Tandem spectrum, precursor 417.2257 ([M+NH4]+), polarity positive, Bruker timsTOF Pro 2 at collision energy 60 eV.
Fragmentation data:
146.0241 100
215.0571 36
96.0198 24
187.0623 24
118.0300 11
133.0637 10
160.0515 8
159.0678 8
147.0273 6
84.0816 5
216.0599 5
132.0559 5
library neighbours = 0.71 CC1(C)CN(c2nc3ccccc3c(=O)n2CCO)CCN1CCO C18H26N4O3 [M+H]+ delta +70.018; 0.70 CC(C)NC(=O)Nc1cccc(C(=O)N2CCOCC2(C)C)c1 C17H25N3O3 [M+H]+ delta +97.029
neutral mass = 399.1907
formula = C20H25N5O4
precursor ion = C20H29N6O4+
fragments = 215.0571 C10H7N4O2+, 187.0623 C9H7N4O+, 159.0678 C8H7N4+, 146.0241 C8H4NO2+, 132.0559 C7H6N3+, 118.0300 C7H4NO+, 96.0198 C3H2N3O+, 84.0816 C5H10N+
name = 1-[3-(1-tert-butyl-1H-1,2,4-triazole-3-amido)benzoyl]piperidine-2-carboxylic acid
smiles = CC(C)(C)n1cnc(C(=O)Nc2cccc(C(=O)N3CCCCC3C(=O)O)c2)n1
